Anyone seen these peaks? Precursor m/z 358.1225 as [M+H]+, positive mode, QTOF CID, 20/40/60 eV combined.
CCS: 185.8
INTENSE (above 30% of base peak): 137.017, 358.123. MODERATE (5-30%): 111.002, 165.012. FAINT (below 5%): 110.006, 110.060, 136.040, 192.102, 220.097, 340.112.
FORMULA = C18H19N3O3S
SMILES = s1ccn2cc(CC(=O)Nc3cccc(OCC4CCCO4)c3)nc12
